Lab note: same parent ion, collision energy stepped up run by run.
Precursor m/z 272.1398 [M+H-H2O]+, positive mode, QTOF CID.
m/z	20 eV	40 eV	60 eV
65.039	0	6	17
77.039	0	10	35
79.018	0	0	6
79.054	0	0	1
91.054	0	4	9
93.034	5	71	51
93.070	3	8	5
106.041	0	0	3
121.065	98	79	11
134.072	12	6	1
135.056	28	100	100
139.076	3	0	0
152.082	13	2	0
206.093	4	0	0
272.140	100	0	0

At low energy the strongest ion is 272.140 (C15H18N3O2+), but at high energy 135.056 (C7H7N2O+) outgrows it.
FRAGMENTS	152.082 C7H10N3O+; 135.056 C7H7N2O+; 134.072 C7H8N3+; 121.065 C8H9O+; 93.034 C6H5O+; 77.039 C6H5+; 65.039 C5H5+
FORMULA	C15H19N3O3
SMILES	O=C(NC1C2CCC(C2)C1C(=O)O)c1cc2n(n1)CCC2
